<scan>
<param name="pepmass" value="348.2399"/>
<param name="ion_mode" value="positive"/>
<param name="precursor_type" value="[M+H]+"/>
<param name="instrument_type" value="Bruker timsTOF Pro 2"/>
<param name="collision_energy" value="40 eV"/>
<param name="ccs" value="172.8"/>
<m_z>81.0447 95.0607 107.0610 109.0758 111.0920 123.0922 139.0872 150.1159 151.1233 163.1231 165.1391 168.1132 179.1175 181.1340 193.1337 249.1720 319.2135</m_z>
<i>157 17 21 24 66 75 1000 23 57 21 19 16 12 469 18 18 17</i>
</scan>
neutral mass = 347.2321
precursor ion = C18H30N5O2+
fragments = 181.1340 C10H17N2O+; 151.1233 C9H15N2+; 139.0872 C7H11N2O+; 123.0922 C7H11N2+; 111.0920 C6H11N2+; 81.0447 C4H5N2+
formula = C18H29N5O2
rdbe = 7
groups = methoxy; secondary amine; pyrazole
smiles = COCCn1cc(CNCC2CCOC2c2c(C)nn(C)c2C)cn1
